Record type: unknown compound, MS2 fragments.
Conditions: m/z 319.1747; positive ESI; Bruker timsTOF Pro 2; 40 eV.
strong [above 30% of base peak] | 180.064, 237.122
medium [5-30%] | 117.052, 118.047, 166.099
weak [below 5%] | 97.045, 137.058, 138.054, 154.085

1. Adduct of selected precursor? [M+H]+
2. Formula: C14H21F3N4O
3. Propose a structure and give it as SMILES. Cc1nccn1CCCNC(=O)N1CCC(C(F)(F)F)CC1
